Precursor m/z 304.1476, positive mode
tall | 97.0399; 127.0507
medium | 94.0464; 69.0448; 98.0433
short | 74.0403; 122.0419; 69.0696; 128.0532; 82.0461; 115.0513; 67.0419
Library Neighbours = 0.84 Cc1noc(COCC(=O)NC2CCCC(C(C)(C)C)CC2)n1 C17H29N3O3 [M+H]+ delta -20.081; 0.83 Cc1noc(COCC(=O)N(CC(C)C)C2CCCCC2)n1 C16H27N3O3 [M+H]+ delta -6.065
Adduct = [M+H]+
Neutral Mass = 303.1394
Formula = C13H19F2N3O3
Groups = amide
Smiles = Cc1noc(COCC(=O)N(CC(F)F)CC2CCC2)n1
Name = N-(cyclobutylmethyl)-N-(2,2-difluoroethyl)-2-[(3-methyl-1,2,4-oxadiazol-5-yl)methoxy]acetamide
Instrument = Bruker timsTOF Pro 2
Collision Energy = 40 eV
Ccs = 166.6
